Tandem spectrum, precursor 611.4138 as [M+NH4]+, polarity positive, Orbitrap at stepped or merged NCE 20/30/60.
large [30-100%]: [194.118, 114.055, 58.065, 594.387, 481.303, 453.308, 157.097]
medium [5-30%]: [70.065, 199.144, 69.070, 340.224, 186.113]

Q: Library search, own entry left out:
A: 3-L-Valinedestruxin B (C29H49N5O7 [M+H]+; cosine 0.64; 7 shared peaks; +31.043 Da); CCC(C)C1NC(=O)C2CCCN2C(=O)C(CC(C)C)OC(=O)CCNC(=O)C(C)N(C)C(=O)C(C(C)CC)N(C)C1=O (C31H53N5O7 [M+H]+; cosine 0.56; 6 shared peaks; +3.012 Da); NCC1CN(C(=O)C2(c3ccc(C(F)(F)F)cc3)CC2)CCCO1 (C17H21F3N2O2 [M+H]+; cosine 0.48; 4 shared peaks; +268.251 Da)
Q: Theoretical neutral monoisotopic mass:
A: 593.3788
Q: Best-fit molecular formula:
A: C30H51N5O7
Q: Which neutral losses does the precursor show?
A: H3N (ammonia from the adduct) to 594.387
Q: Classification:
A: Peptidomimetics / Depsipeptides
Q: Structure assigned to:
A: Destruxin B
Q: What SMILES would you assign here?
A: CCC(C)C1NC(=O)C2CCCN2C(=O)C(CC(C)C)OC(=O)CCNC(=O)C(C)N(C)C(=O)C(C(C)C)N(C)C1=O
Q: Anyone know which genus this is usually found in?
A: Metarhizium
